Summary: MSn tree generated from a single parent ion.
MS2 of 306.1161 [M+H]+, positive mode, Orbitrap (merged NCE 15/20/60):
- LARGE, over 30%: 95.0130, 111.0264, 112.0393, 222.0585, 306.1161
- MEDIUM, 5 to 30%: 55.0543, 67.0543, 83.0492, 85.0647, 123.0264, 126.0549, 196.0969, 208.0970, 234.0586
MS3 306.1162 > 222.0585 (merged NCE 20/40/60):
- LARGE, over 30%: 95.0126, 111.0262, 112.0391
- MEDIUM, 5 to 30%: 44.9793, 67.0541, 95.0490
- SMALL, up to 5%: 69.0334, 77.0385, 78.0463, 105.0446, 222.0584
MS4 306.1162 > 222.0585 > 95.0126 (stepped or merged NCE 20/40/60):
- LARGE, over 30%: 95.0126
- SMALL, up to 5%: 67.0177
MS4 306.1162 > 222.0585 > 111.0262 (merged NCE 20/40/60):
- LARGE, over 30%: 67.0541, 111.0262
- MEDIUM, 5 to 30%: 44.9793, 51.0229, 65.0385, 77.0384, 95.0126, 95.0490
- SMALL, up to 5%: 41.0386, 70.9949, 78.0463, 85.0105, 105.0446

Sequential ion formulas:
C16H20NO3S+ -(C5H8O)-> C11H12NO2S+ -(C6H9NS)-> C5H3O2+
C16H20NO3S+ -(C5H8O)-> C11H12NO2S+ -(C5H5NO2)-> C6H7S+
So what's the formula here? C16H19NO3S. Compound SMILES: C(=O)(c1ccco1)N(CCc1cccs1)C1CCOCC1.
